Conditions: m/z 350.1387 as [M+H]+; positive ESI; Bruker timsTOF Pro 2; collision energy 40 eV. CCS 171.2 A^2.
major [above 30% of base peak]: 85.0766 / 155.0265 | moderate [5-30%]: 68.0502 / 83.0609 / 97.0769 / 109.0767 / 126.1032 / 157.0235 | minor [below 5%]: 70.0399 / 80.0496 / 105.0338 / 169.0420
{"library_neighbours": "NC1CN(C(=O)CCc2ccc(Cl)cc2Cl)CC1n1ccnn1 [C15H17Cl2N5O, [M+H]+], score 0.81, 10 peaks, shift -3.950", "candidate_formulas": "C16H20ClN5O2 (+2.5 ppm), C15H20N5O3P (+3.0 ppm), C16H19F4NO3 (+3.8 ppm); 72 CHNOPSFCl formulas within 10 ppm", "formula": "C16H20ClN5O2", "smiles": "C(Cc1ccc(OC)c(Cl)c1)C(=O)N1CC(N)C(n2ccnn2)C1"}
